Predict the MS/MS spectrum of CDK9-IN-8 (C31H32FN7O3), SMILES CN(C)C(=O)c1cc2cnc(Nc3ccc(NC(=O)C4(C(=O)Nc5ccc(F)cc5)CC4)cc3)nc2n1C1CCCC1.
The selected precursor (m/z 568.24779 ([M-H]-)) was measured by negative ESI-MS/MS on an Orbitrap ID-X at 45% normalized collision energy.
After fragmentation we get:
# Tall, above 30% of base peak
110.04073 [C6H5FN-] / 178.06663 / 294.12247 / 363.19284 [C20H23N6O-]
# Medium, 5-30%
136.01990 [C7H3FNO-] / 176.05116 [C10H7FNO-] / 319.09378 / 321.10962 [C16H13N6O2-] / 389.17197 / 431.21887 [C24H27N6O2-]
# Short, below 5%
55.01849 [C3H3O-] / 67.01850 [C4H3O-] / 160.05618 [C10H7FN-] / 295.12982 [C15H15N6O-] / 320.10202 / 361.14059 / 362.14941
